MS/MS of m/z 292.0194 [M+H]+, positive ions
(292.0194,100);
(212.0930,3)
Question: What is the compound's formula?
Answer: C11H10BrN5
Question: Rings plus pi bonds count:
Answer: 9
Question: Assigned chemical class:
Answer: Benzodiazines
Question: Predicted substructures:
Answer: aniline nitrogen, guanidine, benzene ring, aryl bromide
Question: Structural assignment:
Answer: Brc1c(NC2=NCCN2)ccc2nccnc12
Question: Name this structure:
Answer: brimonidine
Question: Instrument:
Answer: Orbitrap ID-X
Question: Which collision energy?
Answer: NCE 20
